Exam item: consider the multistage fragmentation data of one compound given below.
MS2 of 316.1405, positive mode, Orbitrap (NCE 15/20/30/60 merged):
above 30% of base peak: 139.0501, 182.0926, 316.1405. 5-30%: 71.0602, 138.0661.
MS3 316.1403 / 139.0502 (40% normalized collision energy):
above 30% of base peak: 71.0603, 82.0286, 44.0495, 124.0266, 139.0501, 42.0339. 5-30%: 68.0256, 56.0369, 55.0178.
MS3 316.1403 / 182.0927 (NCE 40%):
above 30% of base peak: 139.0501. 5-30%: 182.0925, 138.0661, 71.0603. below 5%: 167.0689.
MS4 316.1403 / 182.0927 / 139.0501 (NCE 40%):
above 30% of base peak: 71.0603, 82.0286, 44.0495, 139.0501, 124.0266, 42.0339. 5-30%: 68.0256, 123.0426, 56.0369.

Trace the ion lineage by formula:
C15H18N5O3+, minus C9H11N3O gives C6H7N2O2+
C15H18N5O3+, minus C7H6N2O gives C8H12N3O2+, minus C2H5N gives C6H7N2O2+
Adduct: [M+H]+
Formula: C15H17N5O3
Smiles: COc1nn(C)cc1C(=O)NCCn1cc(-c2ccco2)cn1
